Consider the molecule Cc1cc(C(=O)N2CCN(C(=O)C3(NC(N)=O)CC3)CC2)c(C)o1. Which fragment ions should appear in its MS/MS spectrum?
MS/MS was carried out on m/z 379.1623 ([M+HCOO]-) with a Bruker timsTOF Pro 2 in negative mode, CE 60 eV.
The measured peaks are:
192.0895 78
138.0562 125 C7H8NO2-
125.0354 999 C5H5N2O2-
CCS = 190.9
